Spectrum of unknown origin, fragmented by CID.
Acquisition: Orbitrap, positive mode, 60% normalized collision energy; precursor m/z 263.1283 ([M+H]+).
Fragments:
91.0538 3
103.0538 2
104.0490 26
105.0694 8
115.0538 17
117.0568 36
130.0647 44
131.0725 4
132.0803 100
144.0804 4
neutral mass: 262.1218
precursor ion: C16H15N4+
fragments: 132.0803 C9H10N+; 130.0647 C9H8N+; 117.0568 C8H7N+; 115.0538 C9H7+; 104.0490 C7H6N+
formula: C16H14N4
rdbe: 12
groups: aniline nitrogen, nitrile, pyridine
smiles: N#Cc1cccc(N2CCC=C(c3ccncc3)C2)n1
